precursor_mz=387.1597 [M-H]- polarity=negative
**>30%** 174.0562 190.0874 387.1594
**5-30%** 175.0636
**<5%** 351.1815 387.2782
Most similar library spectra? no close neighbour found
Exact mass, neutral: 388.1666
What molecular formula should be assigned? C20H25ClN4O2
Peak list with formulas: 190.0874 C11H12NO2-; 174.0562 C10H8NO2-
Substructure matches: amide, phenol, benzene ring, piperidine, pyrimidine, aryl chloride
Which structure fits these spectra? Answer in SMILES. CC(C)(C)c1ccc(O)c(NC(=O)c2nc(N3CCCCC3)ncc2Cl)c1
MS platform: Bruker timsTOF Pro 2
Which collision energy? stepped 20/40/60 eV
CCS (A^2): 206.2
